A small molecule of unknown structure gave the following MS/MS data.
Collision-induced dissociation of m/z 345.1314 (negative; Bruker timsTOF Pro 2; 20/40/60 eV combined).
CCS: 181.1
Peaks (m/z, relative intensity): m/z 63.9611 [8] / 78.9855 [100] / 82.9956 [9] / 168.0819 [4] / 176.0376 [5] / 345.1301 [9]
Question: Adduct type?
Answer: [M-H]-
Question: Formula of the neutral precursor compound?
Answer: C15H26N2O3S2
Question: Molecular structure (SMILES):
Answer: CC(CCS(C)(=O)=O)NC(=O)NC(c1cccs1)C(C)(C)C
Question: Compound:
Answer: 1-[2,2-dimethyl-1-(thiophen-2-yl)propyl]-3-(4-methanesulfonylbutan-2-yl)urea
